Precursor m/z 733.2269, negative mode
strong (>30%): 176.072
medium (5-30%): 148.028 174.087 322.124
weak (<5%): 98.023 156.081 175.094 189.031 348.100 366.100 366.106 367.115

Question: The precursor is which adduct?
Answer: [2M-H]-
Question: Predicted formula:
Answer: C19H17N3O5
Question: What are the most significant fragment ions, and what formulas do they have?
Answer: 348.100 C19H14N3O4-; 176.072 C10H10NO2-; 98.023 C4H4NO2-
Question: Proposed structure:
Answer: O=C(O)C1Cc2ccccc2CN1C(=O)CCc1nc(-c2ccco2)no1
Question: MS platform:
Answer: Bruker timsTOF Pro 2
Question: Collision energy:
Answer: 60 eV
Question: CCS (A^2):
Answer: 257.1
